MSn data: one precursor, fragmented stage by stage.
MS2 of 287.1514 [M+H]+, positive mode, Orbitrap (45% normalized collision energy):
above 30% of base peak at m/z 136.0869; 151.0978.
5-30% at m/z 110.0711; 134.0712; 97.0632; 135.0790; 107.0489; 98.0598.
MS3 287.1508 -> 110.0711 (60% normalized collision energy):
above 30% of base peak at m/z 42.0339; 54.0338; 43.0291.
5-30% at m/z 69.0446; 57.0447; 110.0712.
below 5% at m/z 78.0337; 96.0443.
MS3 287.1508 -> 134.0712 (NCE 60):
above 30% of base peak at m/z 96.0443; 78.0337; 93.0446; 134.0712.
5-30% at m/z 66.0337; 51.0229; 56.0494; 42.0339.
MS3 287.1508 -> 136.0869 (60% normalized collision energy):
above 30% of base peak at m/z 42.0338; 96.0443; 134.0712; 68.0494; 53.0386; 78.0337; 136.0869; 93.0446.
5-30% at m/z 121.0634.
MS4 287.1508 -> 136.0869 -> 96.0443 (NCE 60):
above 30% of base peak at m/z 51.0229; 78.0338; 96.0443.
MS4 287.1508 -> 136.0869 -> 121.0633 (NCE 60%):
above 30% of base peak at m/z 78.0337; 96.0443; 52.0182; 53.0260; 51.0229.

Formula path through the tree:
C15H19N4O2+ -(C10H11NO2)-> C5H8N3+
C15H19N4O2+ -(C8H11NO2)-> C7H8N3+
C15H19N4O2+ -(C8H9NO2)-> C7H10N3+ -(CH3)-> C6H7N3+
Deduce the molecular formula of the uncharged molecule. C15H18N4O2. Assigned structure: Cc1nc2n(n1)CC(NC(=O)COc1ccccc1)CC2.
